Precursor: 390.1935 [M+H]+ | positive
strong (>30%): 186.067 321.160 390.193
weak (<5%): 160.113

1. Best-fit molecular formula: C22H23N5O2
2. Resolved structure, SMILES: Cc1ccc(N2CCCC(NC(=O)c3ccccc3Cn3cncn3)C2=O)cc1
3. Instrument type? Bruker timsTOF Pro 2
4. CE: 20 eV
5. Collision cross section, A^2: 187.0
